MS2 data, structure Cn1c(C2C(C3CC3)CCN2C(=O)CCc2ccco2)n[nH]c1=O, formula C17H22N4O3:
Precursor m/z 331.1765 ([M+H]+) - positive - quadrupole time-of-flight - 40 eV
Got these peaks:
[68.0504, 3%] C4H6N+
[81.0342, 7%] C5H5O+
[81.0706, 3%] C6H9+
[93.0703, 3%] C7H9+
[100.0513, 13%] C3H6N3O+
[110.0971, 100%] C7H12N+
[112.0510, 3%] C4H6N3O+
[180.1137, 3%] C9H14N3O+
[192.1141, 5%] C10H14N3O+
[209.1403, 2%] C10H17N4O+
Collision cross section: 171.6
